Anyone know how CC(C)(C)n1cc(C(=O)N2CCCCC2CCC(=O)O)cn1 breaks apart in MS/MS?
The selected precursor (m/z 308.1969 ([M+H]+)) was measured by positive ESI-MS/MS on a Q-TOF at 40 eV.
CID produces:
95.0248 | 1.00 = C4H3N2O+ / 140.1078 | 0.18 = C8H14NO+ / 151.0874 | 0.03 = C8H11N2O+ / 158.1182 | 0.07 = C8H16NO2+
CCS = 177.2
